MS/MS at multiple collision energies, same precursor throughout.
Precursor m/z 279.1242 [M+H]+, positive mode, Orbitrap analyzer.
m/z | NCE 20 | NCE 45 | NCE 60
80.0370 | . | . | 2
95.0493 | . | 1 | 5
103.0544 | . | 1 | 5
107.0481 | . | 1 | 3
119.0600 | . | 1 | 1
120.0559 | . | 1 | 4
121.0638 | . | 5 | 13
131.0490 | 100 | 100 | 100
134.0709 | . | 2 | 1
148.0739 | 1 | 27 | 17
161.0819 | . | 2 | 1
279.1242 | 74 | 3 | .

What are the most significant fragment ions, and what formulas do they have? 148.0739 C7H8N4+, 131.0490 C9H7O+
Formula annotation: C16H14N4O
What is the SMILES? Cc1[nH]nc2ncc(NCc3ccc4occc4c3)cc12
